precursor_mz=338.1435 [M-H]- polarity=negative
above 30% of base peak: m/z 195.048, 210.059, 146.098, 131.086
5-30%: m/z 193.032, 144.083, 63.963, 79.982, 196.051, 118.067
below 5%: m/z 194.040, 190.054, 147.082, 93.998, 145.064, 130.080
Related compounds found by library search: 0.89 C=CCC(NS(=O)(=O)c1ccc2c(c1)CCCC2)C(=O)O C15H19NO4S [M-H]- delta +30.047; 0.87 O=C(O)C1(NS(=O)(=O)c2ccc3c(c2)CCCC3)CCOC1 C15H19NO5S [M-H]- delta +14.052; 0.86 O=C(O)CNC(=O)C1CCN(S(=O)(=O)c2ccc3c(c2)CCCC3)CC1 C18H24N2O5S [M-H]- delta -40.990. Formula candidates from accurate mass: C17H25NO4S (+1.0 ppm), C12H23ClF5N3 (+2.1 ppm), C19H27Cl2N (-3.8 ppm), C10H22FN7O3S (+5.6 ppm), C13H21N7O2S (+8.9 ppm); 40 CHNOPSFCl formulas within 10 ppm. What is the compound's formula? C17H25NO4S. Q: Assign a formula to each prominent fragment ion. 210.059 C10H12NO2S-, 195.048 C10H11O2S-, 193.032 C10H9O2S-, 131.086 C10H11-, 79.982 H2NO2S-, 63.963 O2S-. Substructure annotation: alcohol; sulfonamide; benzene ring. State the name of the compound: N-{[3-(2-hydroxyethyl)oxolan-3-yl]methyl}-5,6,7,8-tetrahydronaphthalene-2-sulfonamide. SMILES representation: O=S(=O)(NCC1(CCO)CCOC1)c1ccc2c(c1)CCCC2. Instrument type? Bruker timsTOF Pro 2. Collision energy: 60 eV. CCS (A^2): 185.1.
